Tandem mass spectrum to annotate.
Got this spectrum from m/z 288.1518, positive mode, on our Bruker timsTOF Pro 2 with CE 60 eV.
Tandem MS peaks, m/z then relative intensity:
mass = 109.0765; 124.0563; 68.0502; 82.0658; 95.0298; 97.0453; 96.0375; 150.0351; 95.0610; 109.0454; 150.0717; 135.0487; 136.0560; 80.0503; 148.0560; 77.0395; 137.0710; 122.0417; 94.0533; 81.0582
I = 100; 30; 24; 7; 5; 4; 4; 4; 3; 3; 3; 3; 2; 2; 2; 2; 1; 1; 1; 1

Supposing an [M+H]+ ion, M works out to 288.1518 - 1.0073 = 287.1445 Da.
Of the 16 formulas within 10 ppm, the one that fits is C16H18FN3O (+3.9 ppm, RDBE 9).
Fragment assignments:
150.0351 C8H5FNO+, loss of C8H14N2
124.0563 C7H7FN+, loss of C9H12N2O
109.0765 C6H9N2+, loss of C10H10FNO
109.0454 C7H6F+, loss of C9H13N3O; fluorobenzyl
97.0453 C6H6F+, loss of C10H13N3O
96.0375 C6H5F+, loss of C10H14N3O
95.0298 C6H4F+, loss of C10H15N3O
82.0658 C5H8N+, loss of C11H11FN2O
68.0502 C4H6N+, loss of C12H13FN2O
Compound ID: 2-(1,3-dimethyl-1H-pyrazol-4-yl)-1-(5-fluoro-1,2,3,4-tetrahydroquinolin-1-yl)ethan-1-one; molecular formula C16H18FN3O; SMILES Cc1nn(C)cc1CC(=O)N1CCCc2c(F)cccc21
